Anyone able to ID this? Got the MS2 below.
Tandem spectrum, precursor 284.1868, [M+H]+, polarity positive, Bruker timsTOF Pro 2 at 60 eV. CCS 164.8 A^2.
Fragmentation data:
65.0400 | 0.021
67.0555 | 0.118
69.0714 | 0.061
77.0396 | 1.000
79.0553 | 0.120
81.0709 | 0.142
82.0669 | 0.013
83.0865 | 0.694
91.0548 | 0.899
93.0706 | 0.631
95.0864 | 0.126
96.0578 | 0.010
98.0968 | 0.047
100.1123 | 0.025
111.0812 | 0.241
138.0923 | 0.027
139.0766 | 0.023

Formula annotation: C15H25NO4. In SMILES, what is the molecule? CCC(CC)(CNC(=O)C12CCCC1OCC2)C(=O)O.
